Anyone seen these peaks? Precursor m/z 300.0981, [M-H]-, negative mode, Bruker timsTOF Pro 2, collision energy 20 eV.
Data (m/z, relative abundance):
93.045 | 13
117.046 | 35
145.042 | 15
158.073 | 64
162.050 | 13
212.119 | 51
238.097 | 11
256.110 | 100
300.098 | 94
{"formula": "C15H15N3O4", "smiles": "O=C(O)C1CCCN(C(=O)c2cnc3ccccn3c2=O)C1", "name": "1-{4-oxo-4H-pyrido[1,2-a]pyrimidine-3-carbonyl}piperidine-3-carboxylic acid"}
